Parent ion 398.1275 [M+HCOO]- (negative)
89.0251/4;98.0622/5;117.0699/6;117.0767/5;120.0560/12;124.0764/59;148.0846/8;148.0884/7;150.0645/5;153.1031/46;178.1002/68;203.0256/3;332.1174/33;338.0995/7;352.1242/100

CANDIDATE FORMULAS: C19H20N3O2P (0.0 ppm), C15H17F2N5O3 (-1.8 ppm), C17H21ClFN3O2 (-3.8 ppm); 69 CHNOPSFCl formulas within 10 ppm
FORMULA: C17H21ClFN3O2
FRAGMENTS: 352.1242 C17H20ClFN3O2-; 332.1174 C17H19ClN3O2-; 153.1031 C8H13N2O-; 148.0884 C8H10N3-; 124.0764 C7H10NO-; 120.0560 C6H6N3-; 98.0622 C5H8NO-
SMILES: CC(NC(=O)N1CC(NC(=O)C2CCC2)C1)c1c(F)cccc1Cl
INSTRUMENT: Bruker timsTOF Pro 2
COLLISION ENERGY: stepped 20/40/60 eV
CCS: 196.5
